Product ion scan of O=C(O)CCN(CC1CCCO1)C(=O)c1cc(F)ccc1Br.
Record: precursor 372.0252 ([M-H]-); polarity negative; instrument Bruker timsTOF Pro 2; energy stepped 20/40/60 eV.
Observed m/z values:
78.919 100.0
172.938 16.6
218.005 22.3
231.070 23.8
300.005 48.4
300.024 12.3
372.021 18.8
Ion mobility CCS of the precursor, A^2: 184.7
